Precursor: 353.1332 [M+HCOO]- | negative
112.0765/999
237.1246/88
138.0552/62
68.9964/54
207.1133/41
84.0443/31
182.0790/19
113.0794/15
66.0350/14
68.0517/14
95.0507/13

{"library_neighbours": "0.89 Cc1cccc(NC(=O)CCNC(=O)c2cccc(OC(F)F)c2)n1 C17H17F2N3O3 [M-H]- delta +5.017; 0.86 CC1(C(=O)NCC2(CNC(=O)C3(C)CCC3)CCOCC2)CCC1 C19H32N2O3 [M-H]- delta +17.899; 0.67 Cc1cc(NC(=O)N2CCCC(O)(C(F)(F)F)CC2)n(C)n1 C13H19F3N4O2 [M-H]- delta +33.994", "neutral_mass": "308.1348", "formula": "C13H19F3N2O3", "fragments": "237.1246 C12H17N2O3-; 207.1133 C11H15N2O2-; 138.0552 C7H8NO2-; 112.0765 C6H10NO-; 68.9964 CF3-", "smiles": "C12COCC1C2NC(=O)N1CCCC(O)(C(F)(F)F)CC1", "instrument": "Bruker timsTOF Pro 2", "collision_energy": "40 eV", "ccs": "174.5"}
